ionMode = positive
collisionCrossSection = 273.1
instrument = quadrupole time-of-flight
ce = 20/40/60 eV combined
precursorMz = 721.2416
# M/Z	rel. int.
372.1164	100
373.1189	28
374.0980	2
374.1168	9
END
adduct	[2M+Na]+
formula	C17H20FN3O2S
